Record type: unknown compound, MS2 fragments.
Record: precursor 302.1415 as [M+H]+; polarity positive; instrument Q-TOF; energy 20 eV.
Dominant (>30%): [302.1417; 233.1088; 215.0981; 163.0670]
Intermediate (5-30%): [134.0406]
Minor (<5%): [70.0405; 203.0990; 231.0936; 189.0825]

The [M+H]+ assignment implies a neutral mass of 302.1415 - 1.0073 = 301.1342 Da.
Mass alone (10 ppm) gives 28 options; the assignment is C15H16FN5O, error +1.1 ppm, RDBE 10.
With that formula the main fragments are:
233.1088 C13H14FN2O+, loss of C2H3N3
215.0981 C13H12FN2+, loss of C2H5N3O
163.0670 C9H8FN2+, loss of C6H9N3O
134.0406 C8H5FN+, loss of C7H12N4O
70.0405 C2H4N3+, loss of C13H13FN2O
Structure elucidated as N#Cc1ccc(F)c(CN2CCC(O)(Cn3ccnn3)C2)c1; its formula is C15H16FN5O.
